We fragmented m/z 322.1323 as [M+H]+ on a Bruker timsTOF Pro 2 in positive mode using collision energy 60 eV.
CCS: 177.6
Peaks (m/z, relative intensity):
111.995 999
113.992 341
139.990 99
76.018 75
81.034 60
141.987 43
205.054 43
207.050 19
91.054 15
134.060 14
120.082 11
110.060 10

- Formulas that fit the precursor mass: C11H17F2N5O4 (+0.5 ppm), C8H22Cl2FN7O (+1.0 ppm), C16H20ClN3O2 (+1.9 ppm), C14H16FN5O3 (+4.1 ppm), C9H22F2N3O5P (-4.6 ppm); 45 CHNOPSFCl formulas within 10 ppm
- What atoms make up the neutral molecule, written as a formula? C16H20ClN3O2
- Ion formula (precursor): C16H21ClN3O2+
- Peak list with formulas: 205.054 C11H10ClN2+; 139.990 C6H3ClNO+; 111.995 C5H3ClN+; 81.034 C5H5O+; 76.018 C5H2N+
- Precursor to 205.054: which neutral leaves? C5H11NO2
- Candidate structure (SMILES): C(NC(=O)C1(NC(=O)c2ccc(Cl)cn2)CCCC1)C1CC1
